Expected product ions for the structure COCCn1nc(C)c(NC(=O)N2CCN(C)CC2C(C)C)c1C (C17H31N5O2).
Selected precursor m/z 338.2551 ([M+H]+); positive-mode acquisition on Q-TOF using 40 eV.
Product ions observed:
HIGH (30-100%) | 164.083 [C8H10N3O+], 196.109 [C9H14N3O2+]
MID (5-30%) | 138.067 [C6H8N3O+], 143.155 [C8H19N2+]
LOW (0-5%) | 80.050 [C5H6N+], 95.061 [C5H7N2+], 100.113 [C6H14N+], 121.077 [C7H9N2+], 123.056 [C6H7N2O+]
Ion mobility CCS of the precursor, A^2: 188.4
